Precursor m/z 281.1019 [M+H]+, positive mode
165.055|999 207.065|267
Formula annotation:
C14H16O6
Calculated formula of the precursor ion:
C14H17O6+
What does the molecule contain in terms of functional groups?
ester, ketone, methoxy, benzene ring
Propose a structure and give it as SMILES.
c1(OC)ccc(OC)c(C(=O)CC(=O)C(=O)OCC)c1
MS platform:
Orbitrap ID-X
Which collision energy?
20% (normalized)
